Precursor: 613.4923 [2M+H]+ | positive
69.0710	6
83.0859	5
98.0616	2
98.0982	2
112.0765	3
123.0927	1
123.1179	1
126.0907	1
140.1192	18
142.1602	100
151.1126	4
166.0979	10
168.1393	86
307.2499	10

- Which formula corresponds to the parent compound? C17H30N4O
- Annotation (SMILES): Cc1[nH]ncc1CCCNC(=O)N1CCCC1CC(C)(C)C
- Which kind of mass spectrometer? Bruker timsTOF Pro 2
- Energy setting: 60 eV
- Collision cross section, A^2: 262.6
